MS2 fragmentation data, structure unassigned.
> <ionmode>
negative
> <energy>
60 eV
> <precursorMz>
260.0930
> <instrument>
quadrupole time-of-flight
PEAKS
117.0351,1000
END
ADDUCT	[M-H]-
FORMULA	C14H15NO4
SMILES	CC(CCC(=O)O)NC(=O)c1coc2ccccc12
